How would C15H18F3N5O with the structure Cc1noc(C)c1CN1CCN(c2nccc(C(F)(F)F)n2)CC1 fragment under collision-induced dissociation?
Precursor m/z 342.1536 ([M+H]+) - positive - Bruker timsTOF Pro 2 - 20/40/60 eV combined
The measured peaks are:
Intense [above 30% of base peak]:
110.061 / 233.102
Moderate [5-30%]:
68.051 / 190.060 / 231.086 / 342.154
CCS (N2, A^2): 181.6
